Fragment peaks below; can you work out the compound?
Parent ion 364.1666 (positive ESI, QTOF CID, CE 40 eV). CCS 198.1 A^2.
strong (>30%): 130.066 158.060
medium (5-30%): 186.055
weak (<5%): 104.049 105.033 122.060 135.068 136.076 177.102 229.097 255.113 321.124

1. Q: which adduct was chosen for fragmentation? [M+H]+
2. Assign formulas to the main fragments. 186.055 C11H8NO2+; 158.060 C10H8NO+; 130.066 C9H8N+
3. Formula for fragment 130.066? C9H8N+
4. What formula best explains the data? C21H21N3O3
5. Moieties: amide; phenol; aniline nitrogen; benzene ring; piperazine
6. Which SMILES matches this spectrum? c1(C(=O)N2CCN(c3ccc(O)cc3)CC2)oc(-c2ccccc2)nc1C
7. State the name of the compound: 4-[4-(4-methyl-2-phenyl-1,3-oxazole-5-carbonyl)piperazin-1-yl]phenol
